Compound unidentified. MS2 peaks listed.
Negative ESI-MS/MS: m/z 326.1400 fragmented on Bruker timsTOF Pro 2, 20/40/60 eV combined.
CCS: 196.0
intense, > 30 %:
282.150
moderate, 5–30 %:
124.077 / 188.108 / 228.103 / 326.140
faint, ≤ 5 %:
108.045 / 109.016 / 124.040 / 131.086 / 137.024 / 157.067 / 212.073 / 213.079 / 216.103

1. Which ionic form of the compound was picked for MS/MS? [M-H]-
2. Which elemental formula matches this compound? C19H21NO4
3. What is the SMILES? Cc1ccccc1C1CC1C(=O)N(C)Cc1cc(C(=O)O)c(C)o1
4. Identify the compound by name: 2-methyl-5-({N-methyl-1-[2-(2-methylphenyl)cyclopropyl]formamido}methyl)furan-3-carboxylic acid
